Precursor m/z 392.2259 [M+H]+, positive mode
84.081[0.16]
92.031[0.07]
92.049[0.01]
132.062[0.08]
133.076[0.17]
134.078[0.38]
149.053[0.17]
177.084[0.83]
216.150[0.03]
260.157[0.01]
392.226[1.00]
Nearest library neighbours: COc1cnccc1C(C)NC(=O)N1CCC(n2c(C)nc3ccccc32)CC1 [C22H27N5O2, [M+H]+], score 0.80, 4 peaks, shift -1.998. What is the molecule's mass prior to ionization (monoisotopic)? 391.2184. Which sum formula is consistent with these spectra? C20H27F2N5O. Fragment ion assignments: 177.084 C7H11F2N2O+, 149.053 C5H7F2N2O+, 134.078 C6H10F2N+, 133.076 C8H9N2+, 132.062 C6H8F2N+, 92.031 C3H4F2N+, 84.081 C5H10N+. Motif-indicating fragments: 84.081 = tetrahydropyridinium (piperidine type). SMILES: Cc1nc2ccccc2n1C1CCN(C(=O)NC2CCN(CC(F)F)C2)CC1. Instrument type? Bruker timsTOF Pro 2. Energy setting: 20/40/60 eV combined. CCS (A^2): 194.9.
